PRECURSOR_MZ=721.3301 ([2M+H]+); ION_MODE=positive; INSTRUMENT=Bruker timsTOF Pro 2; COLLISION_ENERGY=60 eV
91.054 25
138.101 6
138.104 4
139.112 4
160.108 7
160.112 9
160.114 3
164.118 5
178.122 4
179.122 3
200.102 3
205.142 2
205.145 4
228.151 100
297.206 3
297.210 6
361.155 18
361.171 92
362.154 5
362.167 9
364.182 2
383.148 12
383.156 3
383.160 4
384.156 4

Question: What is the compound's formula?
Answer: C18H24N4O2S
Question: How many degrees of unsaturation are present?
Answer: 9
Question: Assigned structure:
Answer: O=S(=O)(Cc1ccccc1)N1CCCC1c1nnc2n1CCCCC2
